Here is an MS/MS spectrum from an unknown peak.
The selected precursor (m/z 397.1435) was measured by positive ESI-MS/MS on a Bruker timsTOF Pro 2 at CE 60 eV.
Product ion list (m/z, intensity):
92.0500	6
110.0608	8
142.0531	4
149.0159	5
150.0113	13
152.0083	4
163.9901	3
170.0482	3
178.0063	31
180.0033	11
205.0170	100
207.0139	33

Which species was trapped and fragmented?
[M+H]+
Identify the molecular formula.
C21H21ClN4O2
Predicted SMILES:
Cc1ccc(OC2CCN(C(=O)c3c[nH]nc3-c3ccccc3Cl)CC2)nc1
